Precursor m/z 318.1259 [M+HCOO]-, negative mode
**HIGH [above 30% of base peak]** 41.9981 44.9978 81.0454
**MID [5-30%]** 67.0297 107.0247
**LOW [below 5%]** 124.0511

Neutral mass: 273.1277. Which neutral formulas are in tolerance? C15H16FN3O (-0.2 ppm), C7H18ClF2N7 (-1.2 ppm), C18H15N3 (+4.0 ppm), C12H17F2N3O2 (-4.3 ppm); 7 CHNOPSFCl formulas within 5 ppm. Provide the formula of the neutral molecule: C15H16FN3O. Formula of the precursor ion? C16H17FN3O3-. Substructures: amide, benzene ring, pyrazole, aryl fluoride. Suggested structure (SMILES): CC1(c2ccc(F)cc2)CC1NC(=O)Cc1ccn[nH]1. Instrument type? Orbitrap ID-X. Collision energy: NCE 60.
